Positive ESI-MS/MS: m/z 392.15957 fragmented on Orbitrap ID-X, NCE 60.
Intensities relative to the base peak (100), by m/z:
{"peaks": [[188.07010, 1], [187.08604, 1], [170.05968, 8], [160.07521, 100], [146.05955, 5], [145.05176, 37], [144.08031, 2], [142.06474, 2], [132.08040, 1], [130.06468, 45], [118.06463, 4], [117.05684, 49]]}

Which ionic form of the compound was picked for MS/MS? [M+H]+. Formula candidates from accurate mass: C22H21N3O4 (-2.3 ppm), C13H23FN7O4P (-2.6 ppm), C11H26FN5O7S (-3.6 ppm); 55 CHNOPSFCl formulas within 5 ppm. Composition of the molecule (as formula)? C22H21N3O4. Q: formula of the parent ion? C22H22N3O4+. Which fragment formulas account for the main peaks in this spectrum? 170.05968 C11H8NO+, 160.07521 C10H10NO+, 146.05955 C9H8NO+, 145.05176 C9H7NO+, 130.06468 C9H8N+, 118.06463 C8H8N+, 117.05684 C8H7N+. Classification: Organic acids and derivatives / Carboxylic acids and derivatives. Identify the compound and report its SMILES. COc1ccc2c(ccn2CC(=O)NC(Cc2c[nH]c3ccccc23)C(=O)O)c1.
